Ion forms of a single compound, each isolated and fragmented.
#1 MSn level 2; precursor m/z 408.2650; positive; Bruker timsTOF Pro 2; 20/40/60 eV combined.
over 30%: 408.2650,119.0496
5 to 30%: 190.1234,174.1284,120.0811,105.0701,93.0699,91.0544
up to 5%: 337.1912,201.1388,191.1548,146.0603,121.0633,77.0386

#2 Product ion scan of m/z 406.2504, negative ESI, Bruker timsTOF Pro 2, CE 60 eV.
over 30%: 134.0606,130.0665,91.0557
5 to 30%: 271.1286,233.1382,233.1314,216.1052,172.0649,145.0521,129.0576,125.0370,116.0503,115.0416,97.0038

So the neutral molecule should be 407.2577 from 408.2650 as [M+H]+; 407.2577 from 406.2504 as [M-H]-.
1. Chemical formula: C25H33N3O2
2. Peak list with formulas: from the [M+H]+ precursor, 190.1234 C12H16NO+, 174.1284 C12H16N+, 120.0811 C8H10N+, 119.0496 C8H7O+, 91.0544 C7H7+
3. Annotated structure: Cc1cccc(C(=O)NC(C(=O)NCc2ccccc2CN2CCCC2)C(C)C)c1
